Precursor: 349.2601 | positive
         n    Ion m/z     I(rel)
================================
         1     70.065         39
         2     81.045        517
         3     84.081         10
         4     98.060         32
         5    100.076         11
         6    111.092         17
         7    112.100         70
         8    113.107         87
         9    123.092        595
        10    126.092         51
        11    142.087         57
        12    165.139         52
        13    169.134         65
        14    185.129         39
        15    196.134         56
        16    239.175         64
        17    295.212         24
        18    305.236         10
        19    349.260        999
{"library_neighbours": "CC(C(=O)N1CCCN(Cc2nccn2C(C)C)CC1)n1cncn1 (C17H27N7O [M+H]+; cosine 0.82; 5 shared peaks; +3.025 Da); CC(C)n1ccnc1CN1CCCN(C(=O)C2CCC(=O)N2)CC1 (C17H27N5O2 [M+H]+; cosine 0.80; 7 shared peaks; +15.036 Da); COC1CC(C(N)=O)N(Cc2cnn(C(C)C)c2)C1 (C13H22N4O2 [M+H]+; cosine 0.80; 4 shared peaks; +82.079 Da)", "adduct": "[M+H]+", "neutral_mass": "348.2525", "candidate_formulas": "C19H32N4O2 (+0.9 ppm), C17H37N2O3P (-3.9 ppm), C19H37FO2S (+8.6 ppm), C16H36N4O2S (-8.8 ppm); 14 CHNOPSFCl formulas within 10 ppm", "formula": "C19H32N4O2", "fragments": "239.175 C13H23N2O2+, 196.134 C11H18NO2+, 169.134 C9H17N2O+, 142.087 C7H12NO2+, 123.092 C7H11N2+, 113.107 C6H13N2+, 112.100 C6H12N2+, 81.045 C4H5N2+", "smiles": "CC(OCC1CC1)C(=O)N1CCCN(Cc2nccn2C(C)C)CC1", "instrument": "Bruker timsTOF Pro 2", "collision_energy": "20/40/60 eV combined", "ccs": "183.5"}
